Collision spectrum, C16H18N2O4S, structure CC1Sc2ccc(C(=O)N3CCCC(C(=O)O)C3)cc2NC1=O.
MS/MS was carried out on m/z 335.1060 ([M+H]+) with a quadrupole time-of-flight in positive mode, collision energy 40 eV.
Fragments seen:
STRONG [>30%] at m/z 206.029.
MEDIUM [5-30%] at m/z 122.007,178.034.
WEAK [<5%] at m/z 150.039.
Ion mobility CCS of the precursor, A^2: 179.7
